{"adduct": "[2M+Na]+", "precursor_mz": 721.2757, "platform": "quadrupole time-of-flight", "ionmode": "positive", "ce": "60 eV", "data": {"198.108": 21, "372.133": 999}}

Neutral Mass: 349.1438
Formula: C17H20FN3O4
Rdbe: 9
